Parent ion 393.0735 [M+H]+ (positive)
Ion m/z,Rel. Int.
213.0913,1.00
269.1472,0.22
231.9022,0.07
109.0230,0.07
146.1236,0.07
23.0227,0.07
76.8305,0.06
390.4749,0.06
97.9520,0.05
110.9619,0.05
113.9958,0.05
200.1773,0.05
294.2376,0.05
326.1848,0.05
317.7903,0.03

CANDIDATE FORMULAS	C14H14ClN8O2P (-0.9 ppm), C15H15F3N2O5S (+2.2 ppm), C17H16ClF3O5 (+6.1 ppm), C13H21Cl2F2N2O3P (+7.0 ppm), C24H9F5 (+9.6 ppm); 217 CHNOPSFCl formulas within 10 ppm
FORMULA	C15H15F3N2O5S
GROUPS	amide; sulfone; phenol; benzene ring; trifluoromethyl
SMILES	C1CS(=O)(=O)C2(CN(C(=O)c3cc(O)cc(C(F)(F)F)c3)C2)C1C(N)=O
INSTRUMENT	Bruker timsTOF Pro 2
COLLISION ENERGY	60 eV
CCS	207.0
